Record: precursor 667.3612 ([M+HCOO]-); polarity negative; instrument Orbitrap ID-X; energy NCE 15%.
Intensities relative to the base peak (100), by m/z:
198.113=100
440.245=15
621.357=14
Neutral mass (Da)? 622.3618
Note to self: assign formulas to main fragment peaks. 621.357 C36H49N2O7-, 440.245 C26H34NO5-, 198.113 C10H16NO3-
Chemical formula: C36H50N2O7
Which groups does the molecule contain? ester; amide; lactam; phenol; alcohol; methoxy; benzene ring
Structure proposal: COC1C=CC=CC=CCC(OC(=O)C(C)NC(=O)C2CCCCC2)C(C)C(O)C(C)=CCCc2cc(O)cc(c2)NC(=O)C1
Can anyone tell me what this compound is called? Trienomycin A
Reported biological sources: Streptomyces seoulensis
